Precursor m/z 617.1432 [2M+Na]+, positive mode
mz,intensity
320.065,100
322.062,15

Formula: C14H16ClNO4
Instrument: Bruker timsTOF Pro 2
Collision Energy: 40 eV
Ccs: 226.6
